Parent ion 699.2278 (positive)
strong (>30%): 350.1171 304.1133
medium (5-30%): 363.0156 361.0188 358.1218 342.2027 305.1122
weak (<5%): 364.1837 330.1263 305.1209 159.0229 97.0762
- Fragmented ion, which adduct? [2M+H]+
- What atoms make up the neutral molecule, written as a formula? C16H19N3O4S
- Fragment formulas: 350.1171 C16H20N3O4S+, 97.0762 C5H9N2+
- Structure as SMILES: Cc1cccc2c1CCN(S(=O)(=O)c1cnn(C)c1C)C2C(=O)O
- Which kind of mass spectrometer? Bruker timsTOF Pro 2
- Which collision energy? 20/40/60 eV combined
- Collision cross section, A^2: 251.0
